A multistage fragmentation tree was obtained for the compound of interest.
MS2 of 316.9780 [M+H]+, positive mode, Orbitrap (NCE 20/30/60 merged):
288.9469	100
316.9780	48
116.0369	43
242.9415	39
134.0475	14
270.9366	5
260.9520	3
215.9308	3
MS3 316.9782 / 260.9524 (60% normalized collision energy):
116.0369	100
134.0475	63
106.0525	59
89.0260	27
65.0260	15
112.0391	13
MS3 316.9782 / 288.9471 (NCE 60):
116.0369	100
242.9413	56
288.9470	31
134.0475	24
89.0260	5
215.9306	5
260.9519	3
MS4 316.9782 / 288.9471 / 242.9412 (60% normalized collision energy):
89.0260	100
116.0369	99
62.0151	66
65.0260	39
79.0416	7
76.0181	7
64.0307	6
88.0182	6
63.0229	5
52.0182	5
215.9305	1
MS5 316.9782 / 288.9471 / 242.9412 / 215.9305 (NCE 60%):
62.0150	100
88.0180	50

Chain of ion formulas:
C10H10IN2O2+, minus C3H4O gives C7H6IN2O+
C10H10IN2O2+, minus C2H4 gives C8H6IN2O2+, minus CH2O2 gives C7H4IN2+, minus CHN gives C6H3IN+
Provide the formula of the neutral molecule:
C10H9IN2O2
Q: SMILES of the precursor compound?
c1(C(=O)OCC)cccn2c(I)cnc12
